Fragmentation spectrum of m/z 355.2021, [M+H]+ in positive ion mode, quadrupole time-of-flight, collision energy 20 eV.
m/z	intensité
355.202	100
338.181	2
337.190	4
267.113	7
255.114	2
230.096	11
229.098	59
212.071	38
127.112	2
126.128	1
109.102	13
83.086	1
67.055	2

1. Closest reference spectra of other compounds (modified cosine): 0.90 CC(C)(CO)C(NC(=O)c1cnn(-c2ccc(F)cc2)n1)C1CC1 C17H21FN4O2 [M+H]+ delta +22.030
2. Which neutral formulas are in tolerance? C21H26N2O3 (+1.4 ppm), C10H26N8O6 (-7.6 ppm), C14H31N2O6P (+8.0 ppm); 45 CHNOPSFCl formulas within 10 ppm
3. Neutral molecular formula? C21H26N2O3
4. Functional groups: amide, benzene ring, pyridine
5. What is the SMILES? CC(C)C1CC(NC(=O)c2cccc(OCc3cccnc3)c2)CCO1
6. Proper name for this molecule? N-[2-(propan-2-yl)oxan-4-yl]-3-[(pyridin-3-yl)methoxy]benzamide
